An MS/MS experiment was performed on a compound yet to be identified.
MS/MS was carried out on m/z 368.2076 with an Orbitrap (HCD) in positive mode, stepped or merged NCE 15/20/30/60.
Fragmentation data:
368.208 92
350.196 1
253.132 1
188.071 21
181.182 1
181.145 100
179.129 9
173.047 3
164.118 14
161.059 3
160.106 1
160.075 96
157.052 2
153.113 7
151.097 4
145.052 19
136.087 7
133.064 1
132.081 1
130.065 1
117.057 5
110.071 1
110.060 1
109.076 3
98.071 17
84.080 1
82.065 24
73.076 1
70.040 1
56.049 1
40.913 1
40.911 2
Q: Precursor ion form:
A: [M+H]+
Q: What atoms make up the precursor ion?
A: C20H26N5O2+
Q: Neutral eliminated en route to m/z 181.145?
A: C11H9NO2
Q: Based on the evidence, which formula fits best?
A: C20H25N5O2
Q: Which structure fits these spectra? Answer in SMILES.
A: CCn1cnnc1C1CCN(C(=O)Cc2c[nH]c3ccc(OC)cc23)CC1
